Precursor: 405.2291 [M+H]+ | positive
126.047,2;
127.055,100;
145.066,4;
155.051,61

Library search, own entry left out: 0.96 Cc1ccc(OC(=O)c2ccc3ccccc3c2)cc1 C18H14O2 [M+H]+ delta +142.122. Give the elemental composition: C24H28N4O2. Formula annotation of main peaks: 155.051 C11H7O+; 127.055 C10H7+. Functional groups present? amide; benzene ring; piperidine; pyrazole. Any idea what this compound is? N-(1-tert-butyl-1H-pyrazol-3-yl)-1-(naphthalene-1-carbonyl)piperidine-4-carboxamide. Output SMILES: CC(C)(C)n1ccc(NC(=O)C2CCN(C(=O)c3cccc4ccccc34)CC2)n1. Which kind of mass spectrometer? Bruker timsTOF Pro 2. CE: 60 eV. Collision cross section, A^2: 198.3.
